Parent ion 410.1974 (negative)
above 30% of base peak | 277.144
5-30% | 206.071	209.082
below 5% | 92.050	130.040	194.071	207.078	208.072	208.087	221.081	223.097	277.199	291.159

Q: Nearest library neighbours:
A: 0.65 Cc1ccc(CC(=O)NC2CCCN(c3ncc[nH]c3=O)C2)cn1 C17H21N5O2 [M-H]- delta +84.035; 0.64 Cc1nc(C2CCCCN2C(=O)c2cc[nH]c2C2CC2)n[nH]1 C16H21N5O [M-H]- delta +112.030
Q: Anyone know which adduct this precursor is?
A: [M-H]-
Q: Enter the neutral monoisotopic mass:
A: 411.2059
Q: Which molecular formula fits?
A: C25H25N5O
Q: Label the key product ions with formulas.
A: 277.144 C17H17N4-, 209.082 C12H9N4-, 208.087 C13H10N3-, 206.071 C13H8N3-
Q: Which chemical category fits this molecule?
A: Substituted pyrroles
Q: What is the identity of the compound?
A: N-PHENYL-2-[7-PHENYL-4-(PIPERIDIN-1-YL)-5H-PYRROLO[3,2-D]PYRIMIDIN-5-YL]ACETAMIDE
Q: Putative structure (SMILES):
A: O=C(Cn1cc(-c2ccccc2)c2ncnc(N3CCCCC3)c21)Nc1ccccc1
Q: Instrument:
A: Orbitrap ID-X
Q: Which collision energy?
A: NCE 60%
